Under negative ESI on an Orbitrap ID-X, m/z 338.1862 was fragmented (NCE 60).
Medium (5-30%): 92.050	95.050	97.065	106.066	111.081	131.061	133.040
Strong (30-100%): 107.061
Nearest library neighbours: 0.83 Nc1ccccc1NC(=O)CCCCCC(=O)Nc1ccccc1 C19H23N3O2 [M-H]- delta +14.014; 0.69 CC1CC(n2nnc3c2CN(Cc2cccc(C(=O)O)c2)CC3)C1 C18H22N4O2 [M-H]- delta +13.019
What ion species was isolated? [M-H]-
Uncharged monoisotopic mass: 339.1947
Which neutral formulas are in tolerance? C15H26ClN7 (-1.0 ppm), C20H25N3O2 (-3.5 ppm), C18H24F3N3 (+3.7 ppm); 16 CHNOPSFCl formulas within 5 ppm
So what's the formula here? C20H25N3O2
